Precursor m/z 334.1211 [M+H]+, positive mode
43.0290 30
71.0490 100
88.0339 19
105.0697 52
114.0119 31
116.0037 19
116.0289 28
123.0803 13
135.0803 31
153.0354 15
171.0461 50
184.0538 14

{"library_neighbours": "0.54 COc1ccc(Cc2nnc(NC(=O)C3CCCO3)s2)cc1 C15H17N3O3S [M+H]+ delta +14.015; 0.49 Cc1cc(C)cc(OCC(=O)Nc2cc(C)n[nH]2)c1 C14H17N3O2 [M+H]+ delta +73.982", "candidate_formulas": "C14H21F2N3S2 (-2.0 ppm), C16H19N3O3S (-2.7 ppm), C8H18ClF2N7O3 (+3.2 ppm), C9H19N9OS2 (-4.7 ppm); 34 CHNOPSFCl formulas within 5 ppm", "formula": "C16H19N3O3S", "smiles": "c1(C)cccc(C)c1OCC(=O)Nc1nnc(C2CCCO2)s1", "instrument": "Orbitrap ID-X", "collision_energy": "NCE 60%"}
